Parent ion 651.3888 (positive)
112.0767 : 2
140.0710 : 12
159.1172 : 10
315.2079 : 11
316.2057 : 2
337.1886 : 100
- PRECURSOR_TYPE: [2M+Na]+
- Chemical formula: C19H26N2O2
- Determine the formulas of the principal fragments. 337.1886 C19H26N2NaO2+, 159.1172 C12H15+, 140.0710 C7H10NO2+
- Functional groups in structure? amide, lactam, benzene ring, pyrrolidine
- SMILES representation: Cc1ccc(C2CCCN2C(=O)C2CCN(C)C(=O)C2)cc1C
- Instrument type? Bruker timsTOF Pro 2
- Which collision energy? 60 eV
- Collision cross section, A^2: 257.9
